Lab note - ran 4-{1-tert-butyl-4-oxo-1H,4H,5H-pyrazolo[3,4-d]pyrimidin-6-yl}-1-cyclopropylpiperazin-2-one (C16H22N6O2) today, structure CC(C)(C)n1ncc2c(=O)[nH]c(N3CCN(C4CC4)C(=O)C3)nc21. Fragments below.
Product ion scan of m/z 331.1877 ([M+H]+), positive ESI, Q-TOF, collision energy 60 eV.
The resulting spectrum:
190.073	19	C8H8N5O+
178.073	57	C7H8N5O+
164.058	23	C6H6N5O+
161.047	38	C7H5N4O+
135.031	100	C5H3N4O+
134.036	21
122.036	18
110.036	27
CCS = 184.7
